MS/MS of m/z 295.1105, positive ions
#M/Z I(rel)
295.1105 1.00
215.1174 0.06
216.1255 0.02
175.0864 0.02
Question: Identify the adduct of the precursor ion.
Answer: [M+H]+
Question: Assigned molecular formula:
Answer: C14H18N2O3S
Question: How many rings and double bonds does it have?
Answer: 7
Question: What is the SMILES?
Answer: CS(=O)(=O)C1CCN(C(=O)c2ccnc(C3CC3)c2)C1
Question: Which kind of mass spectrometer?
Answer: Orbitrap ID-X
Question: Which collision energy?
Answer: NCE 20
